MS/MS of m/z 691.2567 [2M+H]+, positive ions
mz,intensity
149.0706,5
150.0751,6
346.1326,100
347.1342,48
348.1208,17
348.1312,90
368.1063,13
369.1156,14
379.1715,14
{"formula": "C18H20ClN3O2", "groups": "amide; benzene ring; pyrrolidine; pyrazole; aryl chloride", "smiles": "Cn1nc(C(=O)N2CCC(Oc3ccccc3Cl)C2)cc1C1CC1", "instrument": "Bruker timsTOF Pro 2", "collision_energy": "40 eV", "ccs": "251.7"}
